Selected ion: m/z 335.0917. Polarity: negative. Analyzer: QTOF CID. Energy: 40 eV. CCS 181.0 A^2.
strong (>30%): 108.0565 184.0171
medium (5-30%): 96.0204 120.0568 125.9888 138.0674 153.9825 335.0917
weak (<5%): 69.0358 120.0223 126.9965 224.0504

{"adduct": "[M-H]-", "formula": "C15H17ClN4O3", "fragments": "184.0171 C8H7ClNO2-, 138.0674 C6H8N3O-, 120.0568 C6H6N3-, 108.0565 C5H6N3-, 96.0204 C3H2N3O-", "groups": "amide; methoxy; benzene ring; aryl chloride", "smiles": "COc1ccc(C(=O)NCC2CCOC2c2ncn[nH]2)cc1Cl"}
